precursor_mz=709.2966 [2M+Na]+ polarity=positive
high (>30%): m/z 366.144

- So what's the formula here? C18H21N3O4
- Formula, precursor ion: C36H42N6NaO8+
- Which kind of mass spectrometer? Bruker timsTOF Pro 2
- CE: 20/40/60 eV combined
- CCS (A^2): 248.3
